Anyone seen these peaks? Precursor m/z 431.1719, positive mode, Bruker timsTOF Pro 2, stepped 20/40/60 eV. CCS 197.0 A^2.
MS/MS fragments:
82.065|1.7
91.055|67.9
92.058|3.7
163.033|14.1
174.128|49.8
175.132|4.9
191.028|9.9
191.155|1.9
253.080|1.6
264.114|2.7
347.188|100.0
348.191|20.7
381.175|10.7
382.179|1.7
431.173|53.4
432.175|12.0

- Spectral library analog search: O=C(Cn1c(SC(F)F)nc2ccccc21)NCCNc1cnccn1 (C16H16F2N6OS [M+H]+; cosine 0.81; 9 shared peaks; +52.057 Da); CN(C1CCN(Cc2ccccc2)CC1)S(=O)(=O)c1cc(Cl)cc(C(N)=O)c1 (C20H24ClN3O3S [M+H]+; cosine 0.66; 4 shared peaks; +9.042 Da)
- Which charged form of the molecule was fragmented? [M+H]+
- Which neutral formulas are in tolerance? C22H24F2N4OS (+1.7 ppm), C20H29F2N2O2PS (-2.1 ppm), C16H29ClF2N4O3S (+6.8 ppm), C14H23F5N8S (-9.4 ppm), C17H33F2N2O2PS2 (-10.0 ppm); 189 CHNOPSFCl formulas within 10 ppm
- What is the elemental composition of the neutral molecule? C22H24F2N4OS
- Which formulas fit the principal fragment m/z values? 347.188 C21H23N4O+; 174.128 C12H16N+; 91.055 C7H7+
- Any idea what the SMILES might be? O=C(Cn1c(SC(F)F)nc2ccccc21)NC1CCN(Cc2ccccc2)CC1
